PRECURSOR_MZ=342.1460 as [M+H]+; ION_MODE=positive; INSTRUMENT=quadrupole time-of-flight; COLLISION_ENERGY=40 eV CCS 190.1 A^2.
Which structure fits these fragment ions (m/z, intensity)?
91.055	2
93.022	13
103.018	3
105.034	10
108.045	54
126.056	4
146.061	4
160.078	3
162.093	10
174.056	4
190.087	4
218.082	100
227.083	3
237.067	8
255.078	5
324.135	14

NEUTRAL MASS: 341.1376
PRECURSOR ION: C18H20N3O4+
FRAGMENTS: 324.135 C18H18N3O3+, 218.082 C12H12NO3+, 108.045 C6H6NO+, 105.034 C7H5O+, 93.022 C5H3NO+
NEUTRAL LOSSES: H2O (water) to 324.135
DIAGNOSTIC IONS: 105.034 = benzoyl
FORMULA: C18H19N3O4
RDBE: 11
GROUPS: amide, methoxy, benzene ring, pyridine, morpholine
SMILES: COc1cccc(NC(=O)c2ccc(C(=O)N3CCOCC3)cc2)n1
